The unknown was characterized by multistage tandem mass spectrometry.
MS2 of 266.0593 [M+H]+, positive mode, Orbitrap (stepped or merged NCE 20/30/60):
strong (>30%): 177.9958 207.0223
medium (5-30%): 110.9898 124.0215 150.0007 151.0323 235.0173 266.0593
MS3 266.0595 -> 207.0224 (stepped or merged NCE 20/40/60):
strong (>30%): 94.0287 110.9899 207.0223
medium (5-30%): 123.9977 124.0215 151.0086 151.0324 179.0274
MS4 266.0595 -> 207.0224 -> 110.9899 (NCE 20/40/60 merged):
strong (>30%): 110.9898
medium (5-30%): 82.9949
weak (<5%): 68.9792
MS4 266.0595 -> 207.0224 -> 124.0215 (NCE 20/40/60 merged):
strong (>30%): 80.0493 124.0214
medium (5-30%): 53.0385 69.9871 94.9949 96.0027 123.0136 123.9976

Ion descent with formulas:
C11H12N3O3S+ -(C2H5NO)-> C9H7N2O2S+ -(C3HNO2)-> C6H6NS+
Question: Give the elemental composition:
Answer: C11H11N3O3S
Question: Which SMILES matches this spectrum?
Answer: CNC(=O)CNC(=O)c1cnc(-c2ccco2)s1
